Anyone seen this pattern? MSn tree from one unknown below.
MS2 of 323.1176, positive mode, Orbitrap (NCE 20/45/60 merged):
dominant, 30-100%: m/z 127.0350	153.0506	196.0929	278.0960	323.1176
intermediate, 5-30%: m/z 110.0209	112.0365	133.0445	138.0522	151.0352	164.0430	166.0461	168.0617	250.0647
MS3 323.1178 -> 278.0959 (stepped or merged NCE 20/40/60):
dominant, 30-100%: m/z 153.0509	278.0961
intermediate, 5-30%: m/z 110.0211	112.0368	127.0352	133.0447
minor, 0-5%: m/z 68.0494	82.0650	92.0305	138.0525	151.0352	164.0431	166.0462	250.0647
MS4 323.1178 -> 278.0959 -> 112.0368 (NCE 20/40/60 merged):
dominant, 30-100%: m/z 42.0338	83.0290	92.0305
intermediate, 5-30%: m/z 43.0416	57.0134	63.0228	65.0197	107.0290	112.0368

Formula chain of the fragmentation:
C14H16F5N2O+ -(CH3NO)-> C13H13F5N+ -(C10H8F2)-> C3H5F3N+
{"adduct": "[M+H]+", "formula": "C14H15F5N2O", "smiles": "NC1CCC(c2cccc(F)c2F)CN(CC(F)(F)F)C1=O"}
